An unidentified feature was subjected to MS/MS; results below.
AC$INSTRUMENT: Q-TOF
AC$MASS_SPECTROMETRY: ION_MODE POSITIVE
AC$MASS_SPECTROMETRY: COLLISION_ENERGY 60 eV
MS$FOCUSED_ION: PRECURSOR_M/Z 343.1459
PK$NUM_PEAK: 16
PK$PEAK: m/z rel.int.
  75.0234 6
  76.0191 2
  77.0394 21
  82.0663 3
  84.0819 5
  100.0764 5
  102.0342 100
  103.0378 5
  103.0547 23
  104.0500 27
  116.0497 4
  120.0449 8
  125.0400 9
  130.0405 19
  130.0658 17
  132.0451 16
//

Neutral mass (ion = [M+H]+): 343.1459 - 1.0073 = 342.1386 Da.
formula_candidates=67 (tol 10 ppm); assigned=C19H19FN2O3; error=+1.9 ppm; rdbe=11
Key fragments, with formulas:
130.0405 C9H6O+, loss of C10H14FN2O2
125.0400 C7H6FO+, loss of C12H14N2O2
120.0449 C7H6NO+, loss of C12H14FNO2
104.0500 C7H6N+, loss of C12H14FNO3
103.0547 C8H7+, loss of C11H13FN2O3
102.0342 C7H4N+, loss of C12H16FNO3
75.0234 C6H3+, loss of C13H17FN2O3
Fragmentation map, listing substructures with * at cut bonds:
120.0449 *Oc1ccc(C#N)cc1
104.0500 *c1ccc(C#N)cc1
102.0342 *c1ccc(C#N)cc1
75.0234 *c1ccc(*)cc1
The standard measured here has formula C19H19FN2O3 and structure N#Cc1ccc(OCC(O)CN2CCOc3c(F)cccc3C2)cc1.
